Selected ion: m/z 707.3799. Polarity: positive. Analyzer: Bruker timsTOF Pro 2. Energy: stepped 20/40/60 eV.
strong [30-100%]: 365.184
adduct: [2M+Na]+
formula: C20H26N2O3
